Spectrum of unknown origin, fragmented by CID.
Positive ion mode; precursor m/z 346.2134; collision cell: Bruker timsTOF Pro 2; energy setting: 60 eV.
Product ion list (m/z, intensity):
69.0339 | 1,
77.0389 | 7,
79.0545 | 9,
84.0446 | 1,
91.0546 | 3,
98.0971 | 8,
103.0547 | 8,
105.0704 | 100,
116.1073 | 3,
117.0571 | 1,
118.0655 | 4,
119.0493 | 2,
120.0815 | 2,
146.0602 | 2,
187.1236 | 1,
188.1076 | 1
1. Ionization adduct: [M+H]+
2. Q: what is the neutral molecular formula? C19H27N3O3
3. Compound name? 2,6-dimethyl-N-({2-[(2-oxopyrrolidin-1-yl)methyl]phenyl}methyl)morpholine-4-carboxamide
4. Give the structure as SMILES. CC1CN(C(=O)NCc2ccccc2CN2CCCC2=O)CC(C)O1
